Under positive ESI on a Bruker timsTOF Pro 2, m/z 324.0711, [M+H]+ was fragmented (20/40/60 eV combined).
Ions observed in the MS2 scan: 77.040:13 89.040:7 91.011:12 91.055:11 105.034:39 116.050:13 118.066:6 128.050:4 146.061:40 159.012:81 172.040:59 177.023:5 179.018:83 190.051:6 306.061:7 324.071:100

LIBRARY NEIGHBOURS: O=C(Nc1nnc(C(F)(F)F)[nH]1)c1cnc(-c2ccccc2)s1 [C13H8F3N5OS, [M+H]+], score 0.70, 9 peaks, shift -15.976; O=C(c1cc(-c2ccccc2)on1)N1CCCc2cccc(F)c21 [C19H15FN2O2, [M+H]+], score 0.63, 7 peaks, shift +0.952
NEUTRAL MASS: 323.0630
CANDIDATE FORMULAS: C14H13NO8 (-0.9 ppm), C13H8F3N5O2 (+2.5 ppm), C9H14ClF4N3O3 (-6.7 ppm), C10H9N7O6 (+7.4 ppm); 73 CHNOPSFCl formulas within 10 ppm
FORMULA: C13H8F3N5O2
FRAGMENTS: 306.061 C13H7F3N5O+, 179.018 C4H2F3N4O+, 172.040 C10H6NO2+
GROUPS: amide; benzene ring; trifluoromethyl
SMILES: c1(-c2ccccc2)cc(C(=O)Nc2nnc(C(F)(F)F)[nH]2)no1
